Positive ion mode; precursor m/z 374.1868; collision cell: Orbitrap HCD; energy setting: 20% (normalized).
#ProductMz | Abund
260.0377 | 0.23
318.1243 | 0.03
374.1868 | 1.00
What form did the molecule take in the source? [M+H]+. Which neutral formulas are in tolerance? C16H23N9S (-0.5 ppm), C23H23N3O2 (+1.3 ppm), C21H28NO3P (-3.1 ppm), C18H23F4N3O (+4.8 ppm); 35 CHNOPSFCl formulas within 5 ppm. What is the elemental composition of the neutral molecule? C23H23N3O2. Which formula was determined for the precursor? C23H24N3O2+. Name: [3-(2,2-dimethyl-3,4-dihydro-2H-chromen-6-yl)-1-(4-methoxyphenyl)-1H-pyrazol-5-yl]acetonitrile. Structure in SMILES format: COc1ccc(-n2nc(-c3ccc4c(c3)CCC(C)(C)O4)cc2CC#N)cc1.
